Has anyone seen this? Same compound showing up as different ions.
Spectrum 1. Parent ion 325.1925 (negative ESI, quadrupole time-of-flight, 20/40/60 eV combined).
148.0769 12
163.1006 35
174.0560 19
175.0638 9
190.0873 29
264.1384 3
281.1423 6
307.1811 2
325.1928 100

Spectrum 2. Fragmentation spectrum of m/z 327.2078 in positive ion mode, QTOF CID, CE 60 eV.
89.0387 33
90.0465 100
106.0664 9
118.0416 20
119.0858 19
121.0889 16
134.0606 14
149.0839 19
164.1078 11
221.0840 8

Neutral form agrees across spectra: 326.1998 from 325.1925 as [M-H]-, 326.2005 from 327.2078 as [M+H]+.
- Deduce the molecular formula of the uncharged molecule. C20H26N2O2
- Assign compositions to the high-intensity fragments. from the [M+H]+ precursor, 149.0839 C9H11NO+, 119.0858 C9H11+, 118.0416 C8H6O+, 90.0465 C7H6+, 89.0387 C7H5+
- Can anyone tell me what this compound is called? N-(5-tert-butyl-2-hydroxyphenyl)-4-[(dimethylamino)methyl]benzamide
- SMILES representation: CN(C)Cc1ccc(C(=O)Nc2cc(C(C)(C)C)ccc2O)cc1
